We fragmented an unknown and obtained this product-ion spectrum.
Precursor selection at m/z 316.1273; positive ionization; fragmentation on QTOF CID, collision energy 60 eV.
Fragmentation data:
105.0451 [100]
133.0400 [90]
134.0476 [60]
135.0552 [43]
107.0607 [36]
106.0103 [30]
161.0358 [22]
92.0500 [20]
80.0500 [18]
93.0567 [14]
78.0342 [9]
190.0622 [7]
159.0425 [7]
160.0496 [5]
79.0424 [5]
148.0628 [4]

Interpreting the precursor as [M+H]+ gives M = 316.1273 - 1.0073, i.e. 315.1200 Da.
Of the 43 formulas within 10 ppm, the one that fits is C14H16F3N3O2 (+1.8 ppm, RDBE 7).
MS2 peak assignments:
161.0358 C8H5N2O2+, loss of C6H12F3N
135.0552 C7H7N2O+, loss of C7H10F3NO
134.0476 C7H6N2O+, loss of C7H11F3NO
133.0400 C7H5N2O+, loss of C7H12F3NO
107.0607 C6H7N2+, loss of C8H10F3NO2
106.0103 C3H2F2NO+, loss of C11H15FN2O
105.0451 C6H5N2+, loss of C8H12F3NO2
92.0500 C6H6N+, loss of C8H11F3N2O2
80.0500 C5H6N+, loss of C9H11F3N2O2
Structural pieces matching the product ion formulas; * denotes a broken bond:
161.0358 *C(=O)c1ccc2[nH]c(=O)[nH]c2c1
135.0552 *c1ccc2[nH]c(=O)[nH]c2c1
134.0476 *c1ccc2[nH]c(=O)[nH]c2c1
133.0400 *c1ccc2[nH]c(=O)[nH]c2c1
Output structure CCCCN(CC(F)(F)F)C(=O)c1ccc2[nH]c(=O)[nH]c2c1, formula C14H16F3N3O2.
